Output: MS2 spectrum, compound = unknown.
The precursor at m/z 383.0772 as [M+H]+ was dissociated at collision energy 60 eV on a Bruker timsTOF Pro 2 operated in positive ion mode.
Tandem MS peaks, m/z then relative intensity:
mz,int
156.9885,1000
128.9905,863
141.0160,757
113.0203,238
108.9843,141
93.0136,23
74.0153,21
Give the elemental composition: C18H14ClF3N2O2. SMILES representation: c1cc(F)c(C(=O)N2CCN(C(=O)c3cccc(F)c3Cl)CC2)c(F)c1.
